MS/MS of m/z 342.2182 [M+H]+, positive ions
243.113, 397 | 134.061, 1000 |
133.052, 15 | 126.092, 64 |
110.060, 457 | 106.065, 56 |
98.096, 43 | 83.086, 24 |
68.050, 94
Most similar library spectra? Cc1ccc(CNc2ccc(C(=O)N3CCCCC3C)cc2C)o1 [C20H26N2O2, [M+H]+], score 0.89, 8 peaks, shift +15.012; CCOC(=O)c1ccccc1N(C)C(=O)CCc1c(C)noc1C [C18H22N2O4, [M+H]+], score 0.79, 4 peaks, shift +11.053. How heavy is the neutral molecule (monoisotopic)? 341.2103. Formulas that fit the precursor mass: C12H29ClFN7O (+0.9 ppm), C15H30F3N3S (-1.0 ppm), C11H29FN7O2P (+1.4 ppm), C20H27N3O2 (+1.7 ppm), C14H29F2N3O4 (-5.0 ppm); 28 CHNOPSFCl formulas within 10 ppm. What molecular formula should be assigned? C20H27N3O2. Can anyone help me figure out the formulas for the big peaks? 243.113 C14H15N2O2+, 134.061 C8H8NO+, 126.092 C7H12NO+, 110.060 C6H8NO+, 68.050 C4H6N+. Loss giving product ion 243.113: C6H13N. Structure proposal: Cc1cc(C(=O)N2CCCCC2C)ccc1NCc1c(C)noc1C. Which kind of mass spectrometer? Bruker timsTOF Pro 2. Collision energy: 40 eV. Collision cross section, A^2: 193.5.
